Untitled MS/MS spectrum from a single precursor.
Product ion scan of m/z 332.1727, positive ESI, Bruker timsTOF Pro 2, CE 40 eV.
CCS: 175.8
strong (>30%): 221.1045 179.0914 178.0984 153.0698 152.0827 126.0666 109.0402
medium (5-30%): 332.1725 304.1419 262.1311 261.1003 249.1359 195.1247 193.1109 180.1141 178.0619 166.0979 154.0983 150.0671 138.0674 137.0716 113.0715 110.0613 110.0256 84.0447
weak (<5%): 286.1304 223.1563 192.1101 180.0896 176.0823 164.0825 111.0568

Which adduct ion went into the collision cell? [M+H]+
Assigned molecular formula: C16H21N5O3
Top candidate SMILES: CCOc1cc(C)nc(N2CCN(C(=O)c3cc(C)on3)CC2)n1
